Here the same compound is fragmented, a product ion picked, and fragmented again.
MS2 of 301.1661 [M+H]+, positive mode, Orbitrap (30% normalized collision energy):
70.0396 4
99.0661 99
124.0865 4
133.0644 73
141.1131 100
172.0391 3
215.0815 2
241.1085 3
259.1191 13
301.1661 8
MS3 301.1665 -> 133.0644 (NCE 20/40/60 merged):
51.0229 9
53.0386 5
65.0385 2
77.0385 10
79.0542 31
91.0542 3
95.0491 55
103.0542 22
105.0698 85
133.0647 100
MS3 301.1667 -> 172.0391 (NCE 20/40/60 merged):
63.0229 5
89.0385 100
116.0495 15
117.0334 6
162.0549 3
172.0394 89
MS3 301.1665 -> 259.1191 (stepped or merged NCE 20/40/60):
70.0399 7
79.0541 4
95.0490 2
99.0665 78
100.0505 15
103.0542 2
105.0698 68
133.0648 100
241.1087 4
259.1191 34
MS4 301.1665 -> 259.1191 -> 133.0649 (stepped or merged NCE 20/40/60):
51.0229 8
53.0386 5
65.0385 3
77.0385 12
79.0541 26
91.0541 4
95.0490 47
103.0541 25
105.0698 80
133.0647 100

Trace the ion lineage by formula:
C16H21N4O2+ -(C7H12N4O)-> C9H9O+
C16H21N4O2+ -(C3H6)-> C13H15N4O2+ -(C4H6N4O)-> C9H9O+
1. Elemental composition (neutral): C16H20N4O2
2. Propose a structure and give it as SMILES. CC(C)n1cnnc1CNC(=O)C1CCOc2ccccc21
